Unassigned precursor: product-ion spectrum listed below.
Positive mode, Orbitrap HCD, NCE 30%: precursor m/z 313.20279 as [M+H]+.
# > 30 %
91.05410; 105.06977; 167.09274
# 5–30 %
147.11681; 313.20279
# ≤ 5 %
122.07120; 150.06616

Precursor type [M+H]+; M(neutral) = 313.20279 - 1.0073 = 312.1955 Da.
Taking C18H24N4O from the 10 candidates at 5 ppm (+1.6 ppm error, RDBE 9).
Assigned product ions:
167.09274 C7H11N4O+, loss of C11H14
147.11681 C11H15+, loss of C7H10N4O
122.07120 C6H8N3+, loss of C12H17NO
105.06977 C8H9+, loss of C10H16N4O
91.05410 C7H7+, loss of C11H18N4O; benzyl/tropylium
Confirmed: CC(C)CC(NC(=O)C1CCn2ncnc2C1)c1ccccc1 (C18H24N4O).
